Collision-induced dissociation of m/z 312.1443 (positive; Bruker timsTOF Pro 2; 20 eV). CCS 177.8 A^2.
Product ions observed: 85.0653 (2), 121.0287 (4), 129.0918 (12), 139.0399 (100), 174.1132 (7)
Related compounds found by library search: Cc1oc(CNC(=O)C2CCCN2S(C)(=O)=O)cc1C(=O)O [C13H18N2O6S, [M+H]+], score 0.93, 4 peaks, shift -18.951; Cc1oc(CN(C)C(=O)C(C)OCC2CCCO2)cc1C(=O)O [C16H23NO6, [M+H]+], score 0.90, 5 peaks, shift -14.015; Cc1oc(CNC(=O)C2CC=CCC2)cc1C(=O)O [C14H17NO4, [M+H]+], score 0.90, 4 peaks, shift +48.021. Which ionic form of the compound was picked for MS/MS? [M+H]+. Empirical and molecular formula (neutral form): C15H21NO6. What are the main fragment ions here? 174.1132 C8H16NO3+; 139.0399 C7H7O3+; 129.0918 C7H13O2+. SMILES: C1CCOC1COC(C)C(=O)NCc1cc(C(=O)O)c(C)o1.
